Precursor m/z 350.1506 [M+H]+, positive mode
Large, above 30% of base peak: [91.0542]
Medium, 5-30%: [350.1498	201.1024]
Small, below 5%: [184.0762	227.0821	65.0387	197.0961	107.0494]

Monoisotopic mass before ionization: 349.1426. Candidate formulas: C13H25ClN5O2P (-0.3 ppm), C20H19N3O3 (+2.0 ppm), C17H23ClF3NO (+3.7 ppm), C20H19F4N (-5.8 ppm), C9H21F2N5O7 (+6.9 ppm); 64 CHNOPSFCl formulas within 10 ppm. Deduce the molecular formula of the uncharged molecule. C20H19N3O3. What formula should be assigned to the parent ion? C20H20N3O3+. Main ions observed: 201.1024 C12H13N2O+; 184.0762 C12H10NO+; 91.0542 C7H7+. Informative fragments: 91.0542 = benzyl/tropylium. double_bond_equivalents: 13. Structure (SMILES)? O=C(NCc1cccc(O)c1)Nc1ccc(OCc2ccccc2)nc1. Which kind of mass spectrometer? Bruker timsTOF Pro 2. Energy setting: 20/40/60 eV combined. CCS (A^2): 191.4.
